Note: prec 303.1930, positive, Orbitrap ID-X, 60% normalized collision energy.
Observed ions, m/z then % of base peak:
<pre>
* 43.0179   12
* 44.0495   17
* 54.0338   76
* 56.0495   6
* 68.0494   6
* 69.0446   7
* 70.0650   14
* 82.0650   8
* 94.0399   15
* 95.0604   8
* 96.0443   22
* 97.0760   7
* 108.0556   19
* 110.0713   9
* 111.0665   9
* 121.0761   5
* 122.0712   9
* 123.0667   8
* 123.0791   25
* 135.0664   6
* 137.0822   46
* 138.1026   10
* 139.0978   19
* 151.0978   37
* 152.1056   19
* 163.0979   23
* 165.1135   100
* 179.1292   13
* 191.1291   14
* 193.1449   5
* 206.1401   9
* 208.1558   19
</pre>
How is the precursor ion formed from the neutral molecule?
[M+H]+
Provide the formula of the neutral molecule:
C15H22N6O
Tentative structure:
CCNc1nccc(N2CCN(Cc3cnoc3C)CC2)n1
